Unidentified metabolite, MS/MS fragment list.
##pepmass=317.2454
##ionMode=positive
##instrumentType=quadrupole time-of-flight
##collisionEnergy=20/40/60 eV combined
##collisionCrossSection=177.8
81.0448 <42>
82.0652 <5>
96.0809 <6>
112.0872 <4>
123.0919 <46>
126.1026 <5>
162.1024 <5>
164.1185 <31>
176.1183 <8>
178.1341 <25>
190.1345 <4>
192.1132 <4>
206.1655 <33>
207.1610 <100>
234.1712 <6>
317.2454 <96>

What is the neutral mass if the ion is [M+H]+? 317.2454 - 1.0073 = 316.2381 Da.
The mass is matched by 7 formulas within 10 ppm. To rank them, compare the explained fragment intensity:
C17H28N6 +1.8 ppm, 100%
C14H29FN6O -1.8 ppm, 34%
C14H32N6S -8.8 ppm, 34%
Assigned: C17H28N6; ppm error +1.8; rings + double bonds 7.
Subformula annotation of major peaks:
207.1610 C11H19N4+, loss of C6H10N2
206.1655 C12H20N3+, loss of C5H9N3
178.1341 C10H16N3+, loss of C7H13N3
176.1183 C10H14N3+, loss of C7H15N3
164.1185 C9H14N3+, loss of C8H15N3
123.0919 C7H11N2+, loss of C10H18N4
81.0448 C4H5N2+, loss of C13H24N4
Give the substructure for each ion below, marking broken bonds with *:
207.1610 *CN1CCCCC1c1n[nH]c(C(C)C)n1
206.1655 *C1CCCCN1Cc1nccn1C(C)C
123.0919 *Cc1nccn1C(C)C
81.0448 *Cc1nccn1*
Formula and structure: C17H28N6; CC(C)n1ccnc1CN1CCCCC1c1n[nH]c(C(C)C)n1
